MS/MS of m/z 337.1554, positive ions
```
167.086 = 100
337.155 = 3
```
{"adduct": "[M+H]+", "neutral_mass": "336.1474", "formula": "C20H20N2O3", "precursor_ion": "C20H21N2O3+", "fragments": "167.086 C13H11+", "smiles": "CN(Cc1cccc(-c2ccccc2)c1)C(=O)CC1CC(=O)NC1=O", "instrument": "Bruker timsTOF Pro 2", "collision_energy": "20 eV", "ccs": "188.6"}
